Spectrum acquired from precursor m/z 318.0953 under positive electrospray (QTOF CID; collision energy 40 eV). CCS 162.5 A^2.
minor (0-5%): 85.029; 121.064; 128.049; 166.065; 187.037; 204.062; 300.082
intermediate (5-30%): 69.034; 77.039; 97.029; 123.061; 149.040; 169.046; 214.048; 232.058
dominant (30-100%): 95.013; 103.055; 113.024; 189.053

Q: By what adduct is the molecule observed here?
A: [M+H]+
Q: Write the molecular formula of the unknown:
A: C14H14F3NO4
Q: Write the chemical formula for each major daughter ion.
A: 189.053 C9H8F3O+, 103.055 C8H7+, 95.013 C5H3O2+
Q: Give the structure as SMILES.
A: O(c1ccccc1CCNC(=O)C1(C(=O)O)CC1)C(F)(F)F
